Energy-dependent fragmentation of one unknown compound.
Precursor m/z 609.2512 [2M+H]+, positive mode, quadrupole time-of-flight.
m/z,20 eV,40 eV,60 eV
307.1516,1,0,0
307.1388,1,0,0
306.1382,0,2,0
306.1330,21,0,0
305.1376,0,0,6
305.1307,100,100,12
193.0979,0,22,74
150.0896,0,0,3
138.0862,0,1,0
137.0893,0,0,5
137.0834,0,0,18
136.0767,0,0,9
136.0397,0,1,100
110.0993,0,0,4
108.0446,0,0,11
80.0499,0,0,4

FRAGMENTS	136.0397 C7H6NO2+, 108.0446 C6H6NO+
FORMULA	C16H17FN2O3
SMILES	n1(C)ccc(C(=O)NCC(C)Oc2ccccc2F)cc1=O
